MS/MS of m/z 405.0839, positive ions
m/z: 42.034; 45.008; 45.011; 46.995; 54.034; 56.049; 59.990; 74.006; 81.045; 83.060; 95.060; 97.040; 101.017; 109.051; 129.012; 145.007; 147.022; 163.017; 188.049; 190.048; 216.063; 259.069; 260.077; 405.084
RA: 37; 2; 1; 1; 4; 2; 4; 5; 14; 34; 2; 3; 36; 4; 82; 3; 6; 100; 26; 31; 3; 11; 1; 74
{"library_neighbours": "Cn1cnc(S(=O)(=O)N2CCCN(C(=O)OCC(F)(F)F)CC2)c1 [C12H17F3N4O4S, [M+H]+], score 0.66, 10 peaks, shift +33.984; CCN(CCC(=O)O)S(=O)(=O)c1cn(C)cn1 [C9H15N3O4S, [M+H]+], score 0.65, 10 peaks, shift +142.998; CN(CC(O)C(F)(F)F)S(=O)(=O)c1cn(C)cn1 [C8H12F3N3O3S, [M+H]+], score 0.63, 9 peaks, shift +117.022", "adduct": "[M+H]+", "neutral_mass": "404.0766", "candidate_formulas": "C15H15F3N4O4S (0.0 ppm), C8H21ClF3N6O3PS (-1.9 ppm), C12H22ClF5N2OS2 (-4.0 ppm), C14H13N8O5P (+4.9 ppm); 123 CHNOPSFCl formulas within 5 ppm", "formula": "C15H15F3N4O4S", "precursor_ion": "C15H16F3N4O4S+", "smiles": "Cn1cnc(S(=O)(=O)NC2CCN(c3cccc(OC(F)(F)F)c3)C2=O)c1", "instrument": "Orbitrap ID-X", "collision_energy": "merged NCE 20/45/60"}
